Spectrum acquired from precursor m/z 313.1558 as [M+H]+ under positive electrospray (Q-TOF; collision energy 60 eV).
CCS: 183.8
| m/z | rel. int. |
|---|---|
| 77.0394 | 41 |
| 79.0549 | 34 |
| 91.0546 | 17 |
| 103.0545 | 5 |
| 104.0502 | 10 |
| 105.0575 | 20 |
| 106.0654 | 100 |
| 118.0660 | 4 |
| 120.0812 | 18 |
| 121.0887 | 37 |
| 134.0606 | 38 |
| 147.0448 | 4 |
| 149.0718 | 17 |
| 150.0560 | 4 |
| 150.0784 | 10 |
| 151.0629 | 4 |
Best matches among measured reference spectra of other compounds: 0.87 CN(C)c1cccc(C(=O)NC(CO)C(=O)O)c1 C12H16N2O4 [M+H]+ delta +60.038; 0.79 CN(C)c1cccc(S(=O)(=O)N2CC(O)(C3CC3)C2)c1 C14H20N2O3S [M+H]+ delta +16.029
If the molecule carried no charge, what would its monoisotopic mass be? 312.1474
Suggest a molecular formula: C18H20N2O3
Identify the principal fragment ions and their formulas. 134.0606 C8H8NO+; 121.0887 C8H11N+; 120.0812 C8H10N+; 106.0654 C7H8N+; 105.0575 C7H7N+; 91.0546 C7H7+; 79.0549 C6H7+; 77.0394 C6H5+
Any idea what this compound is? (2S)-2-{[3-(dimethylamino)phenyl]formamido}-3-phenylpropanoic acid
Give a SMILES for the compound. O=C(NC(Cc1ccccc1)C(=O)O)c1cccc(N(C)C)c1
